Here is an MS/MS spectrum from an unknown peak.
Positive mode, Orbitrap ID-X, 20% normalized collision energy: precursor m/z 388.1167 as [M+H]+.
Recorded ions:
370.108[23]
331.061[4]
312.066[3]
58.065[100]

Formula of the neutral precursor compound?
C18H18ClN5O3
Structure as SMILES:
CC(CO)NC(=O)c1cc(-c2ccc(Cl)cc2)nn(-c2cnn(C)c2)c1=O
